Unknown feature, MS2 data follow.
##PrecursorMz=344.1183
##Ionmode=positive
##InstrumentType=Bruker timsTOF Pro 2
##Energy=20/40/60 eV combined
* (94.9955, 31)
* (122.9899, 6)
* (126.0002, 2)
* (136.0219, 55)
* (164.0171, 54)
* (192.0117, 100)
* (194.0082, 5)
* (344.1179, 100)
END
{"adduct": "[M+H]+", "formula": "C16H17N5O2S", "name": "4-(4-{3-ethyl-5H,6H,7H,8H-[1,2,4]triazolo[4,3-a]pyrazine-7-carbonyl}furan-2-yl)-2-methyl-1,3-thiazole", "smiles": "c12nnc(CC)n1CCN(C(=O)c1coc(-c3csc(C)n3)c1)C2"}
